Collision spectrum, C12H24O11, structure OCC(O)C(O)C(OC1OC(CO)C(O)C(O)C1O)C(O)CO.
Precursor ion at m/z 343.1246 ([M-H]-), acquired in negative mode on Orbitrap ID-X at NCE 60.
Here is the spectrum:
[44.9976,3]; [55.0183,3]; [59.0132,100]; [71.0132,30]; [73.0288,3]; [85.0288,9]; [89.0237,7]; [95.0132,2]; [101.0237,5]; [113.0237,3]
